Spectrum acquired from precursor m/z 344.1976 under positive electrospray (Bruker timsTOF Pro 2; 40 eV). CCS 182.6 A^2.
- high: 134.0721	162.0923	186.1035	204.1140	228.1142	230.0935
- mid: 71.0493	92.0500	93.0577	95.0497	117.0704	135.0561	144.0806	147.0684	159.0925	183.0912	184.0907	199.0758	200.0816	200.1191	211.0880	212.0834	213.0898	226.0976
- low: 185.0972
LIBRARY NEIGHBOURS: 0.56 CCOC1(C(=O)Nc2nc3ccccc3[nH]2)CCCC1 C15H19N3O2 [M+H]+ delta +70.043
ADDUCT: [M+H]+
FORMULA: C19H25N3O3
PRECURSOR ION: C19H26N3O3+
RDBE: 9
SMILES: CCOC1CC(Cc2nc(-c3cccc(NC(=O)C(C)C)c3)no2)C1
